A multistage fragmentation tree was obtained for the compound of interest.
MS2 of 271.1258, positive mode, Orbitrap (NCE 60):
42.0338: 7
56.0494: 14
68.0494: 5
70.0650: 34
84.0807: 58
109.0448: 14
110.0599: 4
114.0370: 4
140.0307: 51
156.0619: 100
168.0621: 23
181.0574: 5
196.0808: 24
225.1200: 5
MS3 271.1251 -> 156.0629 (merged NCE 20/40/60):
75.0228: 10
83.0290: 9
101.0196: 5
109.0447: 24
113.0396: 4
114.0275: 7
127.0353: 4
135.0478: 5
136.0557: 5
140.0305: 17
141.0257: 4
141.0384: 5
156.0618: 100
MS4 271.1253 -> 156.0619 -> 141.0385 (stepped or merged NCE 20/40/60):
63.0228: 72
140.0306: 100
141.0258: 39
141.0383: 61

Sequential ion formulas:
C13H17F2N2O2+ -(C5H9NO2)-> C8H8F2N+ -(CH3)-> C7H5F2N+
adduct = [M+H]+
formula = C13H16F2N2O2
smiles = CC(C(=O)O)N1CCN(c2cc(F)ccc2F)CC1
